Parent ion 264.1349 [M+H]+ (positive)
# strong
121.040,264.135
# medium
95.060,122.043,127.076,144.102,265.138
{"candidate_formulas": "C13H17N3O3 (+2.4 ppm), C11H19F2N3S (+3.2 ppm), C8H17F4N3O2 (+7.3 ppm), C13H17F4N (-7.9 ppm); 11 CHNOPSFCl formulas within 10 ppm", "formula": "C13H17N3O3", "fragments": "144.102 C7H14NO2+; 121.040 C6H5N2O+; 95.060 C5H7N2+", "rdbe": "7", "smiles": "O=C(Nc1cccnc1)NC1CCC(C(=O)O)CC1", "instrument": "Bruker timsTOF Pro 2", "collision_energy": "20 eV", "ccs": "171.1"}
